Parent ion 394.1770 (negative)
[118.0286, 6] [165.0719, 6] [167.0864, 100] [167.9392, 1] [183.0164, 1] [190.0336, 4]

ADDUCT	[M+HCOO]-
CANDIDATE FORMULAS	C21H23N3O2 (-0.7 ppm), C13H27N5O4S (+1.2 ppm), C19H28NO3P (-5.4 ppm), C9H20F5N9 (+7.5 ppm); 37 CHNOPSFCl formulas within 10 ppm
FORMULA	C21H23N3O2
RDBE	12
SMILES	Cc1ocnc1CNC(=O)NC(C)C(c1ccccc1)c1ccccc1
INSTRUMENT	Bruker timsTOF Pro 2
COLLISION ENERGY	40 eV
CCS	197.6
